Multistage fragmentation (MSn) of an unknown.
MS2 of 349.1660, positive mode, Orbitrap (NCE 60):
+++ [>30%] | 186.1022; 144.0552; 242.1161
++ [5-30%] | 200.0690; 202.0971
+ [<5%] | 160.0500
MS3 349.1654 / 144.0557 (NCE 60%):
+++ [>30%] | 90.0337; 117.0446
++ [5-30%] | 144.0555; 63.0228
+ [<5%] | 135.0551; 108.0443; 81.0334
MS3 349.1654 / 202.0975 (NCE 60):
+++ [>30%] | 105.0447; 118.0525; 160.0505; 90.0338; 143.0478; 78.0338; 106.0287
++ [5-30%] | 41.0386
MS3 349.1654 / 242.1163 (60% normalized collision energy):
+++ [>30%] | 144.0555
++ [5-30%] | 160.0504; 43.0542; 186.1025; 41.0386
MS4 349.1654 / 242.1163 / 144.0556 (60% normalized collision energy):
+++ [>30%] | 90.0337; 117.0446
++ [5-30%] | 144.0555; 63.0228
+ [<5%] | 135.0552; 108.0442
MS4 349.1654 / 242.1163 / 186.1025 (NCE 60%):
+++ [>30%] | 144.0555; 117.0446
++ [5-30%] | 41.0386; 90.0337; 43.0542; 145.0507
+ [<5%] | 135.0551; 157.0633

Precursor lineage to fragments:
C20H21N4O2+, minus C7H7O gives C13H14N4O+
adduct	[M+H]+
formula	C20H20N4O2
smiles	c12ccc(-c3noc(COc4cccc(C)c4)n3)cc1ncn2CCC
name	5-{5-[(3-METHYLPHENOXY)METHYL]-1,2,4-OXADIAZOL-3-YL}-1-PROPYL-1H-1,3-BENZODIAZOLE
